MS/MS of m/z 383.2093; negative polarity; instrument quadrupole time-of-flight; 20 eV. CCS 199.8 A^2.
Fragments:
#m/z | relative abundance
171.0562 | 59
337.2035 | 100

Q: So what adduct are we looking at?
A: [M+HCOO]-
Q: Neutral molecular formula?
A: C20H26N4O
Q: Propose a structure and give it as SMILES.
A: O=C(NCc1cc2ccccc2[nH]1)N1CC2CN3CCCCC3C2C1
